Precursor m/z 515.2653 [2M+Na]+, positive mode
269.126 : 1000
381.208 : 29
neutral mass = 246.1368
formula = C14H18N2O2
precursor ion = C28H36N4NaO4+
fragments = 269.126 C14H18N2NaO2+
instrument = Bruker timsTOF Pro 2
collision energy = stepped 20/40/60 eV
ccs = 225.8
